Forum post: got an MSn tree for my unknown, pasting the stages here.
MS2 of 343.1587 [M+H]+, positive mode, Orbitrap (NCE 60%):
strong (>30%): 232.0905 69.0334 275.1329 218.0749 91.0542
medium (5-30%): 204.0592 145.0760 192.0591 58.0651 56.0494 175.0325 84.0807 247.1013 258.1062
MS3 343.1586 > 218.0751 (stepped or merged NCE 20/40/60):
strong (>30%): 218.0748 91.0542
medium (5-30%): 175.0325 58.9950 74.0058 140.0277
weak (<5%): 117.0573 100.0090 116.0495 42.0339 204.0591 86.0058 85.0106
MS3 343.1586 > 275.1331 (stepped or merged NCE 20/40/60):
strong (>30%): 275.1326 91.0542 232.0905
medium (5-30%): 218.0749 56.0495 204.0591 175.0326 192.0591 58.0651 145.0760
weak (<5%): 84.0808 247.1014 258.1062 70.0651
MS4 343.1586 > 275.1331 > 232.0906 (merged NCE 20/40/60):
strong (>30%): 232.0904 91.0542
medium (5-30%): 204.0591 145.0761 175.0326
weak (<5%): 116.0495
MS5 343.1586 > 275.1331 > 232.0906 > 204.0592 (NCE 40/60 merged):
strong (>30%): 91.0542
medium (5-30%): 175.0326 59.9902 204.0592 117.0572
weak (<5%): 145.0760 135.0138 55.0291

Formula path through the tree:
C18H23N4OS+ -(C7H11NO)-> C11H12N3S+
C18H23N4OS+ -(C4H4O)-> C14H19N4S+ -(C2H5N)-> C12H14N3S+ -(C2H4)-> C10H10N3S+
Formula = C18H22N4OS
Smiles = O=C(C1CC1)N1CCCN(c2nnc(Cc3ccccc3)s2)CC1
